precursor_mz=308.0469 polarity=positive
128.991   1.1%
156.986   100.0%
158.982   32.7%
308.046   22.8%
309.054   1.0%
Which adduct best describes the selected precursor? [M+H-NH3]+. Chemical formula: C13H13ClF4N2O. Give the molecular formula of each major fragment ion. 156.986 C7H3ClFO+. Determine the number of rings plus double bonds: 6. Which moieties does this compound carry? amide; primary amine; benzene ring; piperidine; trifluoromethyl; aryl fluoride; aryl chloride. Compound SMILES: FC(F)(F)C1CCC(N)CN1C(=O)c1ccc(Cl)cc1F. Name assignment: 1-(4-chloro-2-fluorobenzoyl)-6-(trifluoromethyl)piperidin-3-amine. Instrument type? Bruker timsTOF Pro 2. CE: 20 eV. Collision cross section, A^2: 153.9.
